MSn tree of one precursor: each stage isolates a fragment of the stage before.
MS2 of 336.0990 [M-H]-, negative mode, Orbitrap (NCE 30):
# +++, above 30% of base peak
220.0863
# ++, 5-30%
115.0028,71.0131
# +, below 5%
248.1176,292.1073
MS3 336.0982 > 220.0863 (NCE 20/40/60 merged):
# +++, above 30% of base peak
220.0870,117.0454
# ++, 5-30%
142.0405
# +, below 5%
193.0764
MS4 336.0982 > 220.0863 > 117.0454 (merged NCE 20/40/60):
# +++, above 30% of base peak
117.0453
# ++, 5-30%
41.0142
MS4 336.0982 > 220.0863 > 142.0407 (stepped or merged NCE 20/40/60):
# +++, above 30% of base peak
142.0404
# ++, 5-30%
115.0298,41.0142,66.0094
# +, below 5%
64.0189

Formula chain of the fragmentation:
C18H14N3O4- -(C4H4O4)-> C14H10N3- -(C6H6)-> C8H4N3-
Assigned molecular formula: C18H15N3O4
Canonical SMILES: O=C(O)CC(Nc1nc(-c2ccccc2)nc2ccccc12)C(=O)O
